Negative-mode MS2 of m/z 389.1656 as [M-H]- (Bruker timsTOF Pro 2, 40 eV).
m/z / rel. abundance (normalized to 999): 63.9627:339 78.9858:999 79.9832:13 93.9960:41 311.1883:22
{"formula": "C19H26N4O3S", "smiles": "CC(C)c1ccc(CNC(=O)C2c3cnn(C)c3CCN2S(C)(=O)=O)cc1"}
